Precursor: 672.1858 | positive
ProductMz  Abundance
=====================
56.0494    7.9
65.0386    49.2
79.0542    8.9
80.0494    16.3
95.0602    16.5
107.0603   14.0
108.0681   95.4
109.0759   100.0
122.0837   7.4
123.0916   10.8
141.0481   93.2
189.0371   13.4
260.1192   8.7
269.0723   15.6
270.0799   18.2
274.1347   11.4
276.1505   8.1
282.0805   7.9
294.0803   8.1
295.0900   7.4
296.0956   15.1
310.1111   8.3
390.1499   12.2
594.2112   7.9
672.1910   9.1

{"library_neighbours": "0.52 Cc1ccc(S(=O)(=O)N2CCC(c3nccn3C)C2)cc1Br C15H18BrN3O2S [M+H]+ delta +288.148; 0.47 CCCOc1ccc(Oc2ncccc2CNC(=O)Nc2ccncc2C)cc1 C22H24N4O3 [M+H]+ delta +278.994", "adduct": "[M+H]+", "formula": "C35H34ClN5O3S2", "smiles": "Cc1c2c(nn1C)CSCc1cc(n(C)n1)CSc1cc(c3ccccc3c1)OCCCc1c(C(=O)O)n(C)c3c-2c(Cl)ccc13", "instrument": "Orbitrap ID-X, MSn scans merged into one pseudo-MS2", "collision_energy": "NCE 20/30/40/60 merged"}
